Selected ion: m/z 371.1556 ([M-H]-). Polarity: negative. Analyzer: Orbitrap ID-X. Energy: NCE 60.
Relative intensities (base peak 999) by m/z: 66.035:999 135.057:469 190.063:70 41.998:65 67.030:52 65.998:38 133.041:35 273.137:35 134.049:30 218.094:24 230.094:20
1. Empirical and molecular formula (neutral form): C19H24N4O2S
2. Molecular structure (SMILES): C(=O)(NCC1CCN(Cc2cccs2)CC1)c1cc(=O)[nH]c(C2CC2)n1
